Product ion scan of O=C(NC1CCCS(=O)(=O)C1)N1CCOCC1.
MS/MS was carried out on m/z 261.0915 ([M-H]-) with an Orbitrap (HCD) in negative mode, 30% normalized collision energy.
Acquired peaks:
mass/charge  INTENSITY  ion
78.9859  100  CH3O2S-
93.0016  21  C2H5O2S-
63.9623  16  O2S-
261.0926  11  C10H17N2O4S-
41.9983  6  CNO-
174.0237  2  C6H8NO3S-
